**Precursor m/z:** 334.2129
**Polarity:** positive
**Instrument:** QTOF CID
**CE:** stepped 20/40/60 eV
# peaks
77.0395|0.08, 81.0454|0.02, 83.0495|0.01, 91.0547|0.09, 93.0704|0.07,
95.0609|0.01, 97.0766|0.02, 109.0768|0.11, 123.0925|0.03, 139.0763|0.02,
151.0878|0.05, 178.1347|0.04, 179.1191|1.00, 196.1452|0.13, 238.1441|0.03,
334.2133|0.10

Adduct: [M+H]+
Formula: C18H27N3O3
Smiles: CCn1cc(C2OCCCC2NC(=O)C2CC23CCOCC3)cn1
Name: N-[(2R,3S)-2-(1-ethyl-1H-pyrazol-4-yl)oxan-3-yl]-6-oxaspiro[2.5]octane-1-carboxamide
